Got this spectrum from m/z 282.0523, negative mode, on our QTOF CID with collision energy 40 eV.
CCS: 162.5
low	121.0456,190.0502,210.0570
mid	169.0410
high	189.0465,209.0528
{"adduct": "[M-H]-", "precursor_ion": "C12H10F2N3OS-", "formula": "C12H11F2N3OS", "groups": "amide; benzene ring", "smiles": "Cc1nsc(NC(=O)c2ccc(C(C)(F)F)cc2)n1"}
